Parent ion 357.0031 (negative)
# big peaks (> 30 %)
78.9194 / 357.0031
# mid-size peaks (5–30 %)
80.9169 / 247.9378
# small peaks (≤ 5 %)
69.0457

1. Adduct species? [M-H]-
2. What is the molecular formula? C12H15BrN4O2S
3. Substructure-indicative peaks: 78.9194 = bromide
4. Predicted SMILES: S(=O)(=O)(NCc1nncn1CC)c1ccc(C)cc1Br
5. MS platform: Bruker timsTOF Pro 2
6. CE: stepped 20/40/60 eV
7. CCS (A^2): 172.1
